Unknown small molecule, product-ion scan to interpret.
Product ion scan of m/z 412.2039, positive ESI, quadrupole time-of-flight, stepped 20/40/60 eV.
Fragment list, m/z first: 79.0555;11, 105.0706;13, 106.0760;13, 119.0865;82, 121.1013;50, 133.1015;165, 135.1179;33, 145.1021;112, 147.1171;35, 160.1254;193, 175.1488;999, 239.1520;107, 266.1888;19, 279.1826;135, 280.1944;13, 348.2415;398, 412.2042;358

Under [M+Na]+, neutral M equals 412.2039 - 22.9892 = 389.2147 Da.
Within 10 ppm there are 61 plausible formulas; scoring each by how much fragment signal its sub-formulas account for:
C18H32FN3O3S -0.4 ppm, 94%
C19H36NO3PS -1.7 ppm, 100%
C20H36ClNO2S -2.2 ppm, 95%
C21H31N3O2S +2.5 ppm, 100%
C11H29F2N9O2S +3.5 ppm, 89%
Coverage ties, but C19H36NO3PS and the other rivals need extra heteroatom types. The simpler C21H31N3O2S is right (+2.5 ppm; RDBE 8).
Interpreting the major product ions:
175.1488 C13H19+, loss of C8H12N3NaO2S
160.1254 C12H16+, loss of C9H15N3NaO2S
145.1021 C11H13+, loss of C10H18N3NaO2S
121.1013 C9H13+, loss of C12H18N3NaO2S
119.0865 C9H11+, loss of C12H20N3NaO2S
Putative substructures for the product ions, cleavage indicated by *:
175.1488 *Cc1c(C)cc(C(C)(C)C)cc1C
160.1254 *c1c(C)cc(C(C)(C)C)cc1C
121.1013 *Cc1c(C)cc(*)cc1C
119.0865 *Cc1c(C)cc(*)cc1C
Everything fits Cc1cc(C(C)(C)C)cc(C)c1CS(=O)(=O)c1nnc(C(C)C)n1C1CC1, a C21H31N3O2S molecule.
